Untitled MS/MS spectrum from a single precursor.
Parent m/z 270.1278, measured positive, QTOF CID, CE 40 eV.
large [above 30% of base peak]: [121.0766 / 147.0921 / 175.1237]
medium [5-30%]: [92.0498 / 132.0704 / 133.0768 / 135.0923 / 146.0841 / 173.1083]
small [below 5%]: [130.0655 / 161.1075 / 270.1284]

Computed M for [M+H]+: 270.1278 - 1.0073 = 269.1205
Formula: C12H19N3O2S, +2.7 ppm, RDBE 5 (one of 19 candidates at 10 ppm).
Assign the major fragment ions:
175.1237 C11H15N2+, loss of CH5NO2S
173.1083 C11H13N2+, loss of CH7NO2S
147.0921 C9H11N2+, loss of C3H9NO2S
146.0841 C9H10N2+, loss of C3H10NO2S
135.0923 C8H11N2+, loss of C4H9NO2S
133.0768 C8H9N2+, loss of C4H11NO2S
132.0704 C5H12N2S+, loss of C7H8NO2
121.0766 C7H9N2+, loss of C5H11NO2S
92.0498 C6H6N+, loss of C6H14N2O2S
Fragments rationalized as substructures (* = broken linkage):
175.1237 *C1CCCN(c2cccc(C)n2)C1
173.1083 *C1CCCN(c2cccc(C)n2)C1
92.0498 *c1cccc(C)n1
Identified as N-[1-(6-methylpyridin-2-yl)piperidin-3-yl]methanesulfonamide (C12H19N3O2S); SMILES: n1c(C)cccc1N1CCCC(NS(C)(=O)=O)C1
